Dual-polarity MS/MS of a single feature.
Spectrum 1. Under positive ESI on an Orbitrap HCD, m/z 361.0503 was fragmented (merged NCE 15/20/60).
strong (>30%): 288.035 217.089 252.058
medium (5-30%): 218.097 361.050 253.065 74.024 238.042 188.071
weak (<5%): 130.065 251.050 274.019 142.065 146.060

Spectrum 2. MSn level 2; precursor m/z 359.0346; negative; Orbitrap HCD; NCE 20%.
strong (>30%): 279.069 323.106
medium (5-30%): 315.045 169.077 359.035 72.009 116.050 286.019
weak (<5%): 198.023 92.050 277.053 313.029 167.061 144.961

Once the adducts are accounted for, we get 360.0430 from 361.0503 as [M+H]+; 360.0419 from 359.0346 as [M-H]-.
Formula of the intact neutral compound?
C18H14Cl2N2O2
Fragment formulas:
from the [M+H]+ precursor, 288.035 C16H12Cl2N+; 253.065 C16H12ClN+; 252.058 C16H11ClN+; 218.097 C16H12N+; 217.089 C16H11N+
What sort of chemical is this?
Alkaloids and derivatives / Harmala alkaloids
Structure, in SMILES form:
O=C(O)C1Cc2c([nH]c3ccccc23)C(c2ccc(Cl)cc2Cl)N1
Compound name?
GNF-Pf-4188
